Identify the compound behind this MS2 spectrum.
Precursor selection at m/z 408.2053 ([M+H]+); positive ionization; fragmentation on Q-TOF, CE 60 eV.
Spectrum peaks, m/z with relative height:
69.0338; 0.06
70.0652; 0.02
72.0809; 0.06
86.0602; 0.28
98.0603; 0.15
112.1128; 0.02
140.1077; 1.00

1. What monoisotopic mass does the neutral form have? 407.1976
2. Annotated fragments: 140.1077 C8H14NO+; 98.0603 C5H8NO+; 86.0602 C4H8NO+
3. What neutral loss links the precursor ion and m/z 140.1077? C13H17ClN2O2
4. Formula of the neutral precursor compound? C21H30ClN3O3
5. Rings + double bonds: 8
6. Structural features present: amide, lactam, tertiary amine, benzene ring, piperazine, aryl chloride
7. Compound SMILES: CC(C)C(C(=O)N1CCN(CCOc2ccc(Cl)cc2)CC1)N1CCCC1=O
